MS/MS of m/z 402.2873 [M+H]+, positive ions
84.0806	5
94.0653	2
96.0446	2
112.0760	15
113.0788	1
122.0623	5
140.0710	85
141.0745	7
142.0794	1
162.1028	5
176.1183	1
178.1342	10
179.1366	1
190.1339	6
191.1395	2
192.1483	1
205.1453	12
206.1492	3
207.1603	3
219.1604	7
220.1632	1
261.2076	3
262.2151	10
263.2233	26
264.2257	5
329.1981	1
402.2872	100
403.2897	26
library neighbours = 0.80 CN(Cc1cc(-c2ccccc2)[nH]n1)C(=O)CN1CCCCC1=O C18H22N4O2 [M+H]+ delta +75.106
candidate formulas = C13H37FN9O2P (+2.1 ppm), C22H35N5O2 (+2.4 ppm), C17H33F2N9 (-6.7 ppm); 21 CHNOPSFCl formulas within 10 ppm
formula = C22H35N5O2
fragments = 263.2233 C15H27N4+; 219.1604 C12H19N4+; 205.1453 C11H17N4+; 190.1339 C11H16N3+; 178.1342 C10H16N3+; 140.0710 C7H10NO2+; 112.0760 C6H10NO+; 84.0806 C5H10N+
diagnostic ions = 84.0806 = tetrahydropyridinium (piperidine type)
smiles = Cc1cc(CN(CC(C)C)C(=O)C2CCN(C)C(=O)C2)nc(N2CCCCC2)n1
instrument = Bruker timsTOF Pro 2
collision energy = 20/40/60 eV combined
ccs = 198.4
